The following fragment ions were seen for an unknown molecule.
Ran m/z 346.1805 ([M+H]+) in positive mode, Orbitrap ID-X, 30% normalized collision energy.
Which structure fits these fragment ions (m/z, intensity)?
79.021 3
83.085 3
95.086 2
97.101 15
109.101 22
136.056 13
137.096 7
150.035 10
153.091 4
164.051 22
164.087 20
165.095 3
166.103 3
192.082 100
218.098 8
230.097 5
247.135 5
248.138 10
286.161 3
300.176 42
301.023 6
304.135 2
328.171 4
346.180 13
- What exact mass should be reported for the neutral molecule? 345.1740
- Precursor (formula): C20H25FNO3+
- Interpreted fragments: 300.176 C19H23FNO+; 192.082 C11H11FNO+; 109.101 C8H13+
- Fragment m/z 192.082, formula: C11H11FNO+
- Mass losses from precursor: CH2O2 (formic acid (or H2O + CO)) to 300.176
- Determine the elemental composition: C20H24FNO3
- Double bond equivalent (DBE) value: 9
- What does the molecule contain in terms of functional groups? lactone, amide, benzene ring, aryl fluoride
- Output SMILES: CC1CCc2cc(F)ccc2N1C(=O)C12CCC(C)(C(=O)O1)C2(C)C
